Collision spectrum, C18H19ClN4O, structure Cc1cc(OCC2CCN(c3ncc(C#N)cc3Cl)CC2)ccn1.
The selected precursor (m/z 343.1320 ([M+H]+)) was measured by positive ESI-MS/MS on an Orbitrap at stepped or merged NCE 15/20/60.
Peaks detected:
69.0697,8
79.0540,3
81.0697,5
110.0598,6
166.0166,28
180.0323,8
192.0324,2
206.0480,5
234.0792,100
343.1315,2
